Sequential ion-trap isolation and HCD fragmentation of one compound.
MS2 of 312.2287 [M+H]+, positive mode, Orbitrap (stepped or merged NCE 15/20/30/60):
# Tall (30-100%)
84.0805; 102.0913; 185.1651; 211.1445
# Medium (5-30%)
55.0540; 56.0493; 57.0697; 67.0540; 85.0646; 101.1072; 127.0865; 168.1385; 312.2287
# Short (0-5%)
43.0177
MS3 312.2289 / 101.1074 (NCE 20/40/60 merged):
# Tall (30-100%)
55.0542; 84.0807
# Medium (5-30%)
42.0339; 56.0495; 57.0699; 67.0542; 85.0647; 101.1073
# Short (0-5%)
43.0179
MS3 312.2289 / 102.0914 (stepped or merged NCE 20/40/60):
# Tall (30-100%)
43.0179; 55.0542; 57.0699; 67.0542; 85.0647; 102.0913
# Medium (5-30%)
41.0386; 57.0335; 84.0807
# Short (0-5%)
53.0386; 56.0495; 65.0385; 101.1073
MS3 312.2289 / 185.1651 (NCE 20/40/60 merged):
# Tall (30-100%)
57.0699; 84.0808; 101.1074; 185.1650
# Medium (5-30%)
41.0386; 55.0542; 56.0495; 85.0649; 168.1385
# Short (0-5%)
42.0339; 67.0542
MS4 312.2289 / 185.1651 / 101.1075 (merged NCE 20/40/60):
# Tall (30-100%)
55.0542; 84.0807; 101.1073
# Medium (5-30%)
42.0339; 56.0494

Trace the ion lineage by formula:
C16H30N3O3+, minus C11H17NO3 gives C5H13N2+
C16H30N3O3+, minus C11H18N2O2 gives C5H12NO+
C16H30N3O3+, minus C6H9NO2 gives C10H21N2O+, minus C5H8O gives C5H13N2+
Elemental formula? C16H29N3O3. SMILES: CC(C)CC(=O)N1CCC(NC(=O)NC2CCOCC2)CC1. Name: 3-[1-(3-methylbutanoyl)piperidin-4-yl]-1-(oxan-4-yl)urea.
